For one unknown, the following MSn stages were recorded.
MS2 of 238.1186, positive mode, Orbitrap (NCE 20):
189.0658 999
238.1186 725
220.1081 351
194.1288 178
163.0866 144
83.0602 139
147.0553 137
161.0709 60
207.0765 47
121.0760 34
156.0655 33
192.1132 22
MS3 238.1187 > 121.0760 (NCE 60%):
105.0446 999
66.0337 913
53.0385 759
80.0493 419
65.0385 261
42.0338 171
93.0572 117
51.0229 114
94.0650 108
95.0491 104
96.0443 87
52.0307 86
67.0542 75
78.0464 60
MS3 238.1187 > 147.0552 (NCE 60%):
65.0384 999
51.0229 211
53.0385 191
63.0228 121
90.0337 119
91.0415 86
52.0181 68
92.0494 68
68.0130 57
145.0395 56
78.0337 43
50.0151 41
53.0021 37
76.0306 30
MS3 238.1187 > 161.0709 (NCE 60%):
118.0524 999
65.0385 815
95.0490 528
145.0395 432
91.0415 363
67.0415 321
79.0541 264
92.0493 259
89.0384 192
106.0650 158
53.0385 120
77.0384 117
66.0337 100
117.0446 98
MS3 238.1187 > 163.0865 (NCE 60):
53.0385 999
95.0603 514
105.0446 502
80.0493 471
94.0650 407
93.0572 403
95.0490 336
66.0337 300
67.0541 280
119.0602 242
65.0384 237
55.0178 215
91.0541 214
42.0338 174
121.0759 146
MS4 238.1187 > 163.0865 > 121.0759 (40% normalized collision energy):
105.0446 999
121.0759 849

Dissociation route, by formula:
C11H16N3O3+ -(C4H7NO3)-> C7H9N2+
C11H16N3O3+ -(C3H9NO2)-> C8H7N2O+
C11H16N3O3+ -(C2H7NO2)-> C9H9N2O+
C11H16N3O3+ -(C2H5NO2)-> C9H11N2O+ -(C2H2O)-> C7H9N2+
{"adduct": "[M+H]+", "formula": "C11H15N3O3", "smiles": "CN1C(=O)CCC(C(=O)O)C1c1ccnn1C"}
